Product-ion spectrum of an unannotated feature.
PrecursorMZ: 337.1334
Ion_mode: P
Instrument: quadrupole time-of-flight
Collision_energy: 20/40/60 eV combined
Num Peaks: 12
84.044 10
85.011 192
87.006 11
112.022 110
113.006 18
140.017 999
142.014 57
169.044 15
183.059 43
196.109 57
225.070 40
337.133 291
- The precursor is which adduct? [M+H]+
- Top-ranked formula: C15H20N4O3S
- Candidate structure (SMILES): CCc1ncsc1C(=O)N1CCOC(c2nnc(C(C)C)o2)C1
